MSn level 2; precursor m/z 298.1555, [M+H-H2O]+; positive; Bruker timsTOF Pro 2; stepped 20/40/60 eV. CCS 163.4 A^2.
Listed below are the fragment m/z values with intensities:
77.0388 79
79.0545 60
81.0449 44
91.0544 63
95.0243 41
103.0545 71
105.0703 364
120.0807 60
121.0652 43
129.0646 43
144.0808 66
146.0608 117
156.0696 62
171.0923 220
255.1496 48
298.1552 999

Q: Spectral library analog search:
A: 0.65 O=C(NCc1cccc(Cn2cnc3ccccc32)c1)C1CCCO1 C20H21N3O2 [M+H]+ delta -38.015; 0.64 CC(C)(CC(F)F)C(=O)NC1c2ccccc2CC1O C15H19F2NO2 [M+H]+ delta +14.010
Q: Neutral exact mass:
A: 315.1583
Q: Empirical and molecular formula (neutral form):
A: C17H21N3O3
Q: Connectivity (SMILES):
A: O=C(NCc1cccc(CO)c1)C1CCCOC1c1cn[nH]c1
